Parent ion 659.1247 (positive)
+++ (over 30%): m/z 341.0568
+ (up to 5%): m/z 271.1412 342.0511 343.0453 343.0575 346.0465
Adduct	[2M+Na]+
Formula	C15H14N2O4S
Fragments	341.0568 C15H14N2NaO4S+
Rdbe	10
Instrument	Bruker timsTOF Pro 2
Collision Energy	stepped 20/40/60 eV
Ccs	246.7
